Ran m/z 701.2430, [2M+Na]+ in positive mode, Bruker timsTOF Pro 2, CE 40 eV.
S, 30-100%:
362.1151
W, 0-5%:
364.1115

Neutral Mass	339.1253
Formula	C15H21N3O4S
Precursor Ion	C30H42N6NaO8S2+
